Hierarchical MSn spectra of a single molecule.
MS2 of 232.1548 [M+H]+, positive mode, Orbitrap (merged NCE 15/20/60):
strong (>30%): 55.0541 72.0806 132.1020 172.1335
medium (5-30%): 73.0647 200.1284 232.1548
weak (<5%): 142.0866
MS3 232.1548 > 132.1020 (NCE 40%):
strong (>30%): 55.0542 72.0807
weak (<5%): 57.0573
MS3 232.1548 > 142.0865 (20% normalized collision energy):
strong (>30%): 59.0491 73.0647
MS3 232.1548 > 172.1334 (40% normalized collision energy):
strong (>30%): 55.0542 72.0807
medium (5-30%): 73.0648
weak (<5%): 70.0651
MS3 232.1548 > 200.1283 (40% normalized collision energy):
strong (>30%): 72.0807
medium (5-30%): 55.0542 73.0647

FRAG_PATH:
C11H22NO4+ -(C5H8O2)-> C6H14NO2+
C11H22NO4+ -(C4H10O2)-> C7H12NO2+
C11H22NO4+ -(C2H4O2)-> C9H18NO2+
C11H22NO4+ -(CH4O)-> C10H18NO3+
{"formula": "C11H21NO4", "class": "Carboxylic acids and derivatives / Amino acids, peptides, and analogues", "smiles": "C(C)(C)C(O)C(=O)NC(C(=O)OC)C(C)C"}
